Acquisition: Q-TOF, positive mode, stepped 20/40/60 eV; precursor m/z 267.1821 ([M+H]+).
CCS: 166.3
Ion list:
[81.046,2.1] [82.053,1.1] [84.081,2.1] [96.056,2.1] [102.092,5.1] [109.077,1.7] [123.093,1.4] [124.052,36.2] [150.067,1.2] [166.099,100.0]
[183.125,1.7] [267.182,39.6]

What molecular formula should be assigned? C13H22N4O2
Predicted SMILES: c1c(NC(=O)NC2(CO)CCC2)c(C(C)C)nn1C
